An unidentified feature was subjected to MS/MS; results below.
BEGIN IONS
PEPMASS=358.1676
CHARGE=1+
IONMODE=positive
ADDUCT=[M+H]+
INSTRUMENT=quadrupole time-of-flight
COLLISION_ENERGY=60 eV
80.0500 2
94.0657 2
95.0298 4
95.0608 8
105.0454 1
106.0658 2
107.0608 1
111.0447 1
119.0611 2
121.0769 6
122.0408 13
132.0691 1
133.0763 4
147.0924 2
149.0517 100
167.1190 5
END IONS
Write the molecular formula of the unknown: C18H20FN5O2
Moieties: amide; benzene ring; imidazole; pyrazole; aryl fluoride
Tentative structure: Cn1nccc1C1OCCCC1C(=O)NCc1nc2cc(F)ccc2[nH]1
